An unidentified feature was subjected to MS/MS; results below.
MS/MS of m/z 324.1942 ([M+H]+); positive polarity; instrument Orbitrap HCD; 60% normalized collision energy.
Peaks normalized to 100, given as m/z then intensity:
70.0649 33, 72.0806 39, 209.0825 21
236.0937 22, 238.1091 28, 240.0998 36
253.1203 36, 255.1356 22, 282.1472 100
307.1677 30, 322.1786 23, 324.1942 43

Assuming [M+H]+, subtracting the adduct gives 324.1942 - 1.0073 = 323.1869 Da for the neutral.
Within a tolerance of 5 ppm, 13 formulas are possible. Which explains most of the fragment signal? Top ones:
C14H30FN3S2 +1.3 ppm, 100%
C19H24F3N +2.6 ppm, 82%
C17H21N7 +3.3 ppm, 100%
C9H22F5N7 +3.8 ppm, 86%
C13H26FN3O5 +3.9 ppm, 100%
Tied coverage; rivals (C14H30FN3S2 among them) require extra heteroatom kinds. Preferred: C17H21N7, +3.3 ppm, RDBE 11.
What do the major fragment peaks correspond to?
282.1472 C14H16N7+, loss of C3H6
253.1203 C13H13N6+, loss of pyrrolidine (C4H9N)
240.0998 C11H10N7+, loss of C6H12
72.0806 C4H10N+, loss of C13H12N6
70.0649 C4H8N+, loss of C13H14N6; pyrrolinium (proline/pyrrolidine immonium)
We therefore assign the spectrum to N#Cc1c(N2CCCC2)nc(N)c2c(N)nc(N3CCCC3)cc12, a compound of formula C17H21N7.
How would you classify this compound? Diazanaphthalenes / Naphthyridines
